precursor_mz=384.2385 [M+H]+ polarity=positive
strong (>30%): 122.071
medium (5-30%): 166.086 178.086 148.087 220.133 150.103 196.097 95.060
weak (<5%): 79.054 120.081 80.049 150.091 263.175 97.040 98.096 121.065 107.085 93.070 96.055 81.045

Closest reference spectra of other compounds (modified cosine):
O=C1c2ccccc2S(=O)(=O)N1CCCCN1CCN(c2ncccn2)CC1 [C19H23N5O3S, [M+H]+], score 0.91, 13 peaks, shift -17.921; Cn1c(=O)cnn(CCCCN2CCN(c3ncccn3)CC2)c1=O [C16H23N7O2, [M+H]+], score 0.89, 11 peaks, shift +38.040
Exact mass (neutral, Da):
383.2321
Give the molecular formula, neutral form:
C21H29N5O2
MS2 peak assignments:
220.133 C13H18NO2+; 178.086 C10H12NO2+; 166.086 C9H12NO2+; 150.103 C8H12N3+; 148.087 C8H10N3+; 122.071 C6H8N3+; 95.060 C5H7N2+; 79.054 C6H7+
Tentative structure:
O=C1C2C3CCC(C3)C2C(=O)N1CCCCN1CCN(c2ncccn2)CC1
Chemical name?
Tandospirone
Instrument:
Orbitrap ID-X
Which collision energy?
NCE 60%
